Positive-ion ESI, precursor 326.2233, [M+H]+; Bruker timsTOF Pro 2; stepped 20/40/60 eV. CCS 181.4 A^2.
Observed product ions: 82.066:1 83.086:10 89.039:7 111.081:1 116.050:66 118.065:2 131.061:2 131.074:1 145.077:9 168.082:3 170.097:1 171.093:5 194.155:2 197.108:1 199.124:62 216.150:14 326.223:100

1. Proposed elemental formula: C20H27N3O
2. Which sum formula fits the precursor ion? C20H28N3O+
3. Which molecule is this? N-{1-[(2-cyanophenyl)methyl]piperidin-4-yl}-2-cyclopentylacetamide
4. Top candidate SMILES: N#Cc1ccccc1CN1CCC(NC(=O)CC2CCCC2)CC1
